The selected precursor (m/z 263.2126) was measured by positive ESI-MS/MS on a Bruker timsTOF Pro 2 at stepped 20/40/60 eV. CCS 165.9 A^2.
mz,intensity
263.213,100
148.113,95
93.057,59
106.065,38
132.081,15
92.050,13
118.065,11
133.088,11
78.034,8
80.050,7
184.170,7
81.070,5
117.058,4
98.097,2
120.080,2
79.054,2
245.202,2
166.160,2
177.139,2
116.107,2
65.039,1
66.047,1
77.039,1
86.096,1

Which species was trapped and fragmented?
[M+H]+
So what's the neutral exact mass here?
262.2045
Ion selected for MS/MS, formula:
C16H27N2O+
Label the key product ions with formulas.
148.113 C10H14N+; 132.081 C9H10N+; 106.065 C7H8N+; 93.057 C6H7N+; 92.050 C6H6N+
What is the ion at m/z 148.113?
C10H14N+
If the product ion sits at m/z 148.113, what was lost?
C6H13NO
Proposed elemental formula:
C16H26N2O
How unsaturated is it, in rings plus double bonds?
5
Functional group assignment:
alcohol, secondary amine, pyridine
Assigned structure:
CC(C)CC(NCC1CCCC1O)c1ccccn1
